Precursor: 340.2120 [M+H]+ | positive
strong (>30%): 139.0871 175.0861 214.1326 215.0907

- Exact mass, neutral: 339.2059
- What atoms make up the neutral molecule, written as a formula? C19H25N5O
- Label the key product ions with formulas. 214.1326 C13H16N3+, 175.0861 C10H11N2O+
- Which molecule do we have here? N-(6-methylpyridin-2-yl)-1-[6-(propan-2-yl)pyrimidin-4-yl]piperidine-3-carboxamide
- Elucidated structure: Cc1cccc(NC(=O)C2CCCN(c3cc(C(C)C)ncn3)C2)n1
- MS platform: Bruker timsTOF Pro 2
- Energy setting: 40 eV
- CCS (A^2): 186.8
